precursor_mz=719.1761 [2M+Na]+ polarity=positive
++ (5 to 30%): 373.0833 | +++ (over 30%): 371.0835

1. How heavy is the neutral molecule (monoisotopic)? 348.0932
2. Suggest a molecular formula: C20H16N2O2S
3. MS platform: Bruker timsTOF Pro 2
4. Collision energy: 20/40/60 eV combined
5. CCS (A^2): 266.7
